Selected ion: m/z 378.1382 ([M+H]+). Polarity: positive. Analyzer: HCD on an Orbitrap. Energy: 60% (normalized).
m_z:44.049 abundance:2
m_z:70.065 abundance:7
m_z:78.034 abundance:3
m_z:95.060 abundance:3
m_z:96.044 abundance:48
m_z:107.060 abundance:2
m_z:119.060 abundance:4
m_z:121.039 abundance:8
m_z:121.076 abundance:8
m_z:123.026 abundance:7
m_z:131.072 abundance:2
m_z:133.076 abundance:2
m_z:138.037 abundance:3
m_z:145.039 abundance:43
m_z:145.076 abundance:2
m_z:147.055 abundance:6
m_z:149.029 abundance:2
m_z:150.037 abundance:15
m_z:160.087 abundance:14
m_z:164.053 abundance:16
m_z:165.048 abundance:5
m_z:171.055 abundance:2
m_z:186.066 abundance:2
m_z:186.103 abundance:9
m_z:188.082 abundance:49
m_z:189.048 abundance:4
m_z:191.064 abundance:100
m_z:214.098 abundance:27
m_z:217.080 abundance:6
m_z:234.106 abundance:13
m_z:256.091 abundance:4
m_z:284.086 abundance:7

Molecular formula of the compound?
C20H19N5OS
Which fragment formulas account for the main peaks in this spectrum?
214.098 C12H12N3O+, 191.064 C10H11N2S+, 188.082 C10H10N3O+, 150.037 C8H8NS+, 145.039 C8H5N2O+
Write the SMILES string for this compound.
Cc1cccc2sc(N3CCN(c4cc(=O)n5ccccc5n4)CC3)nc12
